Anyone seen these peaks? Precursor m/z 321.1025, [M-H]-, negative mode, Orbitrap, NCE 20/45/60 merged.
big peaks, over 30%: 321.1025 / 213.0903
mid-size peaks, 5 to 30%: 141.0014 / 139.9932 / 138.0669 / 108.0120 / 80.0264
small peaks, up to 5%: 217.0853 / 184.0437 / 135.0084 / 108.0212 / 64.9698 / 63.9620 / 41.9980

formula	C14H18N4O3S
groups	amide, sulfonamide, benzene ring, pyrazole
smiles	Cc1cc(NC(=O)c2ccc(S(=O)(=O)N(C)C)cc2)n(C)n1
